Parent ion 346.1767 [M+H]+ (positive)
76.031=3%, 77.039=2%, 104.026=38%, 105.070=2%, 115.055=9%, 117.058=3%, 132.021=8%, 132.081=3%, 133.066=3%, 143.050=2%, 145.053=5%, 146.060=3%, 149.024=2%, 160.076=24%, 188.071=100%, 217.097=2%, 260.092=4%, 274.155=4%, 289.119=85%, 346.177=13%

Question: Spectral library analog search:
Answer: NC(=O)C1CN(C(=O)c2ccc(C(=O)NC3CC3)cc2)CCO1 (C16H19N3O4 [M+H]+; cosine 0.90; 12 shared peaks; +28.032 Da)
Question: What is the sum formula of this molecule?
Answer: C18H23N3O4
Question: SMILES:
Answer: C1(NC(=O)c2ccc(C(=O)N3CCN(C(=O)C(C)O)CC3)cc2)CC1
Question: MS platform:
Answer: Bruker timsTOF Pro 2
Question: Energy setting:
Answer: 20/40/60 eV combined
Question: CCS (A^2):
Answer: 210.7
